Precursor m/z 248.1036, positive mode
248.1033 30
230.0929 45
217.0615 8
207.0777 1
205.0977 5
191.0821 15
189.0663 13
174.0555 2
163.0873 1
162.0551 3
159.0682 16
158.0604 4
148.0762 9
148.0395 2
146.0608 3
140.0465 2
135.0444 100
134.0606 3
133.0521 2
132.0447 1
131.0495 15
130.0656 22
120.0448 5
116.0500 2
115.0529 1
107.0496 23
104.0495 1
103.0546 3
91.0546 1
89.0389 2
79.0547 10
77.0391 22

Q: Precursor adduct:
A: [M+H]+
Q: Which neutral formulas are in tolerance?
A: C9H14FN3O4 (-2.1 ppm), C12H13N3O3 (+2.6 ppm), C10H15F2N3S (+3.4 ppm); 14 CHNOPSFCl formulas within 10 ppm
Q: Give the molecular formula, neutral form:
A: C12H13N3O3
Q: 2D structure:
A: CNC(=O)Cc1noc(-c2cccc(O)c2C)n1
Q: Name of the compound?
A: 2-[5-(3-hydroxy-2-methylphenyl)-1,2,4-oxadiazol-3-yl]-N-methylacetamide
Q: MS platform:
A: Bruker timsTOF Pro 2
Q: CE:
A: 20/40/60 eV combined
Q: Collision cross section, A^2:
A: 153.6
